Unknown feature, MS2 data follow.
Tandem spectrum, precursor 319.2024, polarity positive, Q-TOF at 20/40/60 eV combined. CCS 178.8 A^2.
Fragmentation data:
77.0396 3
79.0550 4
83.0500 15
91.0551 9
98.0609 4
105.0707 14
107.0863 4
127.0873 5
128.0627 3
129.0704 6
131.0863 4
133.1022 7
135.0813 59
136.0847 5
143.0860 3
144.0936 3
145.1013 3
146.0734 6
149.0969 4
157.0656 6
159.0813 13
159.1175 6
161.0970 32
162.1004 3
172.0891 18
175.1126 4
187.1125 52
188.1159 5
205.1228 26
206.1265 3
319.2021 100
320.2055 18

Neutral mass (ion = [M+H]+): 319.2024 - 1.0073 = 318.1951 Da.
17 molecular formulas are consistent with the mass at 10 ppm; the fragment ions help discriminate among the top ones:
C18H26N2O3 +2.5 ppm, 88%
C8H24F2N8O3 +3.7 ppm, 43%
C12H27N6O2P +5.7 ppm, 62%
C11H23FN8O2 +7.3 ppm, 67%
Record: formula C18H26N2O3; mass accuracy +2.5 ppm; RDBE 7; chosen by fragment support.
The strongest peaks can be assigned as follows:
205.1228 C13H17O2+, loss of C5H10N2O
187.1125 C13H15O+, loss of C5H12N2O2
172.0891 C12H12O+, loss of C6H15N2O2
161.0970 C11H13O+, loss of C7H14N2O2
135.0813 C9H11O+, loss of C9H16N2O2
105.0707 C8H9+, loss of C10H18N2O3
83.0500 C5H7O+, loss of C13H20N2O2
The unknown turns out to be N-({4-methyl-2-[(oxolan-3-yl)methoxy]phenyl}methyl)pyrrolidine-3-carboxamide; its formula is C18H26N2O3 and its SMILES is Cc1ccc(CNC(=O)C2CCNC2)c(OCC2CCOC2)c1.
